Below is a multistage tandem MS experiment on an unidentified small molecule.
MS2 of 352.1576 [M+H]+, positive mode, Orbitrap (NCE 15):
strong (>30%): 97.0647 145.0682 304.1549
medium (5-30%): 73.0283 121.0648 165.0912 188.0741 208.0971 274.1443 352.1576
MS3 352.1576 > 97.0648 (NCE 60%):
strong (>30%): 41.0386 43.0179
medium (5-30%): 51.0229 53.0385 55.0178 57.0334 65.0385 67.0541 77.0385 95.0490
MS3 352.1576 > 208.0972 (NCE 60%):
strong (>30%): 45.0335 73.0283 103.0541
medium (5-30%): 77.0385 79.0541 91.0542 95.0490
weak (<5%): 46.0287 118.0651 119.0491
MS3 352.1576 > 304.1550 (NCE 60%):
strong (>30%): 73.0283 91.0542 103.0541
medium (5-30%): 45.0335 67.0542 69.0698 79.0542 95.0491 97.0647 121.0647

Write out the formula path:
C18H26NO4S+ -(C12H17NO3S)-> C6H9O+
C18H26NO4S+ -(C7H12OS)-> C11H14NO3+
C18H26NO4S+ -(CH4S)-> C17H22NO4+
{"formula": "C18H25NO4S", "name": "rac-(2R,3R)-N-{[4-(methylsulfanyl)oxan-4-yl]methyl}-3-phenyl-1,4-dioxane-2-carboxamide", "smiles": "CSC1(CNC(=O)C2OCCOC2c2ccccc2)CCOCC1"}
